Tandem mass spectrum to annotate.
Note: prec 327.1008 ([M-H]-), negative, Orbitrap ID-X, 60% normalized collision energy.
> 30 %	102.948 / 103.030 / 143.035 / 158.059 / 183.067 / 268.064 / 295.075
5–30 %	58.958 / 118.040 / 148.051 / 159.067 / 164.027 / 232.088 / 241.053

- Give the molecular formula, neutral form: C17H17ClN4O
- Please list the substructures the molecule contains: methoxy; aniline nitrogen; benzene ring; pyridine; pyrimidine; aryl chloride
- Annotation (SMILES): COC(C)(CNc1ncnc2cnccc12)c1cccc(Cl)c1
- What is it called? N-[2-(3-Chlorophenyl)-2-methoxypropyl]pyrido[3,4-d]pyrimidin-4-amine
